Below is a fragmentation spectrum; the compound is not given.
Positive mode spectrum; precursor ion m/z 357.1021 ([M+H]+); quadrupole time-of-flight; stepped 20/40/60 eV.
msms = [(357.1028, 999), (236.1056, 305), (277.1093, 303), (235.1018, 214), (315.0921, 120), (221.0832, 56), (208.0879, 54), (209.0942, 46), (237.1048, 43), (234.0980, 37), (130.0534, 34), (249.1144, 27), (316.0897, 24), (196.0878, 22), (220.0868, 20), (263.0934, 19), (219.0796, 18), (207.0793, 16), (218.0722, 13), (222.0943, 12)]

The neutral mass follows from [M+H]+ as 357.1021 - 1.0073 = 356.0948 Da.
114 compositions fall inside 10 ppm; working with C17H16N4O3S (+1.4 ppm; RDBE 12).
Subformula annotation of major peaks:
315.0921 C15H15N4O2S+, loss of ketene (C2H2O)
277.1093 C16H13N4O+, loss of CH4O2S
130.0534 C8H6N2+, loss of C9H11N2O3S
In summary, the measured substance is CC(=O)Nc1ccc(Nc2ncnc3ccc(S(C)(=O)=O)cc23)cc1, of composition C17H16N4O3S.
